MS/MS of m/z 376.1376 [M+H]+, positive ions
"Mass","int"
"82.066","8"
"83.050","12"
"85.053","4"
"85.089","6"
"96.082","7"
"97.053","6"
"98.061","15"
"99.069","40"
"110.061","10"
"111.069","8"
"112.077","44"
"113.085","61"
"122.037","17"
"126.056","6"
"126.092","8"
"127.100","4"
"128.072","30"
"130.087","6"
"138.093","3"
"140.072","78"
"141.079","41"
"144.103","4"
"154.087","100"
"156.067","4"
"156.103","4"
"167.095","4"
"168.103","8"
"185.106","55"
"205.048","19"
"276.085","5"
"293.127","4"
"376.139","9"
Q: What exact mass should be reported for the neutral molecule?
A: 375.1294
Q: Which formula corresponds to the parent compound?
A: C17H20F3NO5
Q: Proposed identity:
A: 1-{2,9-dioxa-6-azaspiro[4.5]decan-6-yl}-2-[2-(2,2,2-trifluoroethoxy)phenoxy]ethan-1-one
Q: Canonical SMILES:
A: O=C(COc1ccccc1OCC(F)(F)F)N1CCOCC12CCOC2
Q: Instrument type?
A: Bruker timsTOF Pro 2
Q: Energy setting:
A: 40 eV
Q: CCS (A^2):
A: 176.2
